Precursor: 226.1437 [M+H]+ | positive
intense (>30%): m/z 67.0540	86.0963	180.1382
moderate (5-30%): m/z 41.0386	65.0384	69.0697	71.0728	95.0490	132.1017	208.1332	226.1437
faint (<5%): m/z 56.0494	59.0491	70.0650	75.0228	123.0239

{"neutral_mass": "225.1365", "formula": "C12H19NO3", "fragments": "208.1332 C12H18NO2+; 180.1382 C11H18NO+; 132.1017 C6H14NO2+; 95.0490 C6H7O+; 86.0963 C5H12N+; 69.0697 C5H9+; 67.0540 C5H7+; 41.0386 C3H5+", "groups": "carboxylic acid; amide", "smiles": "CC(C)(C)C(NC(=O)C1CC=CC1)C(=O)O", "instrument": "Orbitrap ID-X, MSn scans merged into one pseudo-MS2", "collision_energy": "NCE 15/20/40/60 merged"}
